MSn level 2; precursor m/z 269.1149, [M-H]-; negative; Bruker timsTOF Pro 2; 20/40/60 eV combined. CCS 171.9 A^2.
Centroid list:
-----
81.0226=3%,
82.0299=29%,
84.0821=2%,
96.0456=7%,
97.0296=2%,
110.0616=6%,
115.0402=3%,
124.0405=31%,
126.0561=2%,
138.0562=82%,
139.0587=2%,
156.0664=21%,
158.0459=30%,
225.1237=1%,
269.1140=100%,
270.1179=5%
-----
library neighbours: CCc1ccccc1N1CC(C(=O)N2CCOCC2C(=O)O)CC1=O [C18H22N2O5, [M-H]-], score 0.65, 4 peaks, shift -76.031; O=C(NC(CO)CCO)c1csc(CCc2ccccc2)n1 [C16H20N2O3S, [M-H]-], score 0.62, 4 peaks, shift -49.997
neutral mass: 270.1216
formula: C12H18N2O5
fragments: 158.0459 C6H8NO4-, 138.0562 C7H8NO2-, 124.0405 C6H6NO2-
smiles: COCCC(NC(=O)c1cc(C(C)C)no1)C(=O)O
